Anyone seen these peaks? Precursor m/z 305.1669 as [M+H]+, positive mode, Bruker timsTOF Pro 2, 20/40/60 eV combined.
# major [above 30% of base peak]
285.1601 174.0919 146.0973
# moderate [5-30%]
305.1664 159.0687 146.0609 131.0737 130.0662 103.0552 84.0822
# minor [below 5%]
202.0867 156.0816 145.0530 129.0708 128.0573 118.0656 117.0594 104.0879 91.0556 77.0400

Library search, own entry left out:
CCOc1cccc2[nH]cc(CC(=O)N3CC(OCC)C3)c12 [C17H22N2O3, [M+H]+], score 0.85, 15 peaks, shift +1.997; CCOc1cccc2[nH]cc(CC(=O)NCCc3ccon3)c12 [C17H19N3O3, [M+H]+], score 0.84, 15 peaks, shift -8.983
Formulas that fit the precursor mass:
C8H23F2N6O2P (+2.7 ppm), C17H21FN2O2 (+3.0 ppm), C20H20N2O (+6.8 ppm); 25 CHNOPSFCl formulas within 10 ppm
Deduce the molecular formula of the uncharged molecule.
C17H21FN2O2
Report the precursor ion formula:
C17H22FN2O2+
Note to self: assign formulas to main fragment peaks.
285.1601 C17H21N2O2+, 174.0919 C11H12NO+, 146.0973 C7H13FNO+, 131.0737 C6H10FNO+, 130.0662 C6H9FNO+
What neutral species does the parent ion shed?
FH (hydrogen fluoride) to 285.1601
Functional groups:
amide; benzene ring; indole
Which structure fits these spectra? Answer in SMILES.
CCOc1cccc2[nH]cc(CC(=O)NCC3(CF)CC3)c12
